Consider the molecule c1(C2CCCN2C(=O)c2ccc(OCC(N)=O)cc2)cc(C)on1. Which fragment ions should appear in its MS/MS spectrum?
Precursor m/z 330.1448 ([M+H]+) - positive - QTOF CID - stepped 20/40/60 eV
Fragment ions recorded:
S (> 30 %): 121.0290 178.0507 | M (5–30 %): 93.0340 120.0449 330.1457
